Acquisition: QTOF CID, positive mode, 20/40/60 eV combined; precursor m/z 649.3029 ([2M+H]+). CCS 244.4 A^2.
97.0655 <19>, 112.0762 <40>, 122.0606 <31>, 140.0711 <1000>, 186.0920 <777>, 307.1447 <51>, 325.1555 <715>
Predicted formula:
C19H20N2O3
Which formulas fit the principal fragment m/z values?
325.1555 C19H21N2O3+; 307.1447 C19H19N2O2+; 186.0920 C12H12NO+; 140.0711 C7H10NO2+; 112.0762 C6H10NO+
Tentative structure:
C1CC(=O)NC1CCC(=O)Nc1cccc(Oc2ccccc2)c1
What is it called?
3-(5-oxopyrrolidin-2-yl)-N-(3-phenoxyphenyl)propanamide
